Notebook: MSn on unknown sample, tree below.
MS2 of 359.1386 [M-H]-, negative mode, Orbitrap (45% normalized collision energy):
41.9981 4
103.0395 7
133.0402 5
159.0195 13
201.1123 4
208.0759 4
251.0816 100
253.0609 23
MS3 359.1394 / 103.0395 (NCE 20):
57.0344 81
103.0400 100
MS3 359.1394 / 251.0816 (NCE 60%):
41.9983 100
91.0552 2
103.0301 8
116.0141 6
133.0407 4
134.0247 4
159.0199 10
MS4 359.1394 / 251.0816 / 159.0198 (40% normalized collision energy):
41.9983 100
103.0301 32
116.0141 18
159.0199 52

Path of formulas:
C22H19N2O3-, minus C7H8O gives C15H11N2O2-, minus C7H8 gives C8H3N2O2-
Which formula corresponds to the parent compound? C22H20N2O3. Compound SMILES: COc1ccccc1C(=O)Nc1cccc(NC(=O)c2cccc(C)c2)c1.
